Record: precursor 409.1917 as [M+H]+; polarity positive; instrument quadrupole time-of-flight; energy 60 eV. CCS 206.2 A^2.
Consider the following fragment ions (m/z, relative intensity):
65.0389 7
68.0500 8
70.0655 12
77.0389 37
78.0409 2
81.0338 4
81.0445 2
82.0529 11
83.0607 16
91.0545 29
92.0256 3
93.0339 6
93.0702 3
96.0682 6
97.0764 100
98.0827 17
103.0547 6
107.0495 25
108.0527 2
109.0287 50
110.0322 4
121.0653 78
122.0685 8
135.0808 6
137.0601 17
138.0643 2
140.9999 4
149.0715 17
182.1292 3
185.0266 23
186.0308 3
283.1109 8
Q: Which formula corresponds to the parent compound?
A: C19H28N4O4S
Q: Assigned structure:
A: CCOc1ccc(S(=O)(=O)N2CCN(Cc3noc(C(C)(C)C)n3)CC2)cc1
Q: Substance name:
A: 1-[(5-tert-butyl-1,2,4-oxadiazol-3-yl)methyl]-4-(4-ethoxybenzenesulfonyl)piperazine
